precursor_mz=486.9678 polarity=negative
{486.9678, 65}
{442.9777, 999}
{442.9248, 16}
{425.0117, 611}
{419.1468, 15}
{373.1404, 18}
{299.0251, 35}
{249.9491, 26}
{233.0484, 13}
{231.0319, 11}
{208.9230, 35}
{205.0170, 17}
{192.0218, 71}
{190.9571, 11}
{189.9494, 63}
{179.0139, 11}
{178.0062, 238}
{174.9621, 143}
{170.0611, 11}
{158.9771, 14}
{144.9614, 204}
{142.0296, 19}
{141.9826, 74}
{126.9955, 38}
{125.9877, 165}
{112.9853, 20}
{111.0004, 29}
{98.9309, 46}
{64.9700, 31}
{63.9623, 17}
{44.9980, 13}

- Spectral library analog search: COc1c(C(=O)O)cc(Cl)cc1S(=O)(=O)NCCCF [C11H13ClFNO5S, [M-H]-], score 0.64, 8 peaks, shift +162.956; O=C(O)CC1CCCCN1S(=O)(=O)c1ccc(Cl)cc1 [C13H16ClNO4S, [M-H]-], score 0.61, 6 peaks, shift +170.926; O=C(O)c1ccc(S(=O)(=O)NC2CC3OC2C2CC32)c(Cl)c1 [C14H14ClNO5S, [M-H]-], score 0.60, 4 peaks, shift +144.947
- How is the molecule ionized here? [M-H]-
- Neutral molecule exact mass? 487.9767
- What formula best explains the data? C19H15Cl3N2O5S
- Major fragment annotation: 442.9777 C18H14Cl3N2O3S-, 192.0218 C10H7ClNO-, 178.0062 C9H5ClNO-, 174.9621 C6H4ClO2S-, 144.9614 C6H3Cl2-
- What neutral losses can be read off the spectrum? CO2 (carbon dioxide) to 442.9777
- Which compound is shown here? Vonafexor
- Canonical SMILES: c1cc(N2CCN(S(=O)(=O)c3c(Cl)cccc3Cl)CC2)c(Cl)c2cc(C(=O)O)oc12
- Which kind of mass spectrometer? Orbitrap ID-X, MSn scans merged into one pseudo-MS2
- CE: NCE 15/20/40/60 merged
